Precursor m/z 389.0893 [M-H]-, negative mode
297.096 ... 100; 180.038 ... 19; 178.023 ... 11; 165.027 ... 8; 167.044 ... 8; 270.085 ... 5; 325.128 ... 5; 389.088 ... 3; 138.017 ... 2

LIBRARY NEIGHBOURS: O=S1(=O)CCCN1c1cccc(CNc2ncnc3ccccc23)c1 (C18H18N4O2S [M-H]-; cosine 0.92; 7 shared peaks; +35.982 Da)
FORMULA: C18H16F2N4O2S
FRAGMENTS: 297.096 C16H11F2N4-, 180.038 C8H4F2N3-, 178.023 C8H2F2N3-, 167.044 C8H5F2N2-, 165.027 C8H3F2N2-
GROUPS: aniline nitrogen; sulfonamide; benzene ring; pyrimidine; aryl fluoride
SMILES: O=S1(=O)CCCN1c1cccc(CNc2ncnc3cc(F)c(F)cc23)c1
INSTRUMENT: Bruker timsTOF Pro 2
COLLISION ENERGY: 40 eV
CCS: 184.4
